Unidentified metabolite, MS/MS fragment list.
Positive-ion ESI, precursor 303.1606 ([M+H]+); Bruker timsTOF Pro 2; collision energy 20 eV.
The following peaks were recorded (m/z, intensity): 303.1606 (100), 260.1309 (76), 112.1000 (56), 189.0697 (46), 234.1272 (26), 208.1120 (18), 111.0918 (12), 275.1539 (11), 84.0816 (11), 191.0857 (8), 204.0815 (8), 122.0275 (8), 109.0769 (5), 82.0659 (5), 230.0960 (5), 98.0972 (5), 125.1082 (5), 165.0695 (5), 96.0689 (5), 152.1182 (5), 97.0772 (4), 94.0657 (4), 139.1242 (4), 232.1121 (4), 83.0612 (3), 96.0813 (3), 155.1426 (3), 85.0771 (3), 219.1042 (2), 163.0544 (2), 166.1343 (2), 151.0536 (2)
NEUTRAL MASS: 302.1525
PRECURSOR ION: C11H23N6O2S+
FRAGMENTS: 234.1272 C9H20N3O2S+; 208.1120 C7H18N3O2S+; 204.0815 C7H14N3O2S+; 191.0857 C7H15N2O2S+; 189.0697 C7H13N2O2S+; 112.1000 C6H12N2+; 111.0918 C6H11N2+; 84.0816 C5H10N+
FORMULA: C11H22N6O2S
RDBE: 4
GROUPS: tertiary amine, sulfonamide, pyrrolidine
SMILES: CN(C)C1CN(CCNS(C)(=O)=O)CC1n1ccnn1
